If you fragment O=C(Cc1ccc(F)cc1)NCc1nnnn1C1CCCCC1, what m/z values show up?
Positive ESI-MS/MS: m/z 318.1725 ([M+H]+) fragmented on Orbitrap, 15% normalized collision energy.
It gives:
236.094/999 C10H11FN5O+|100.062/590 C2H6N5+|182.140/409 C8H16N5+|318.172/364 C16H21FN5O+|109.045/24 C7H6F+
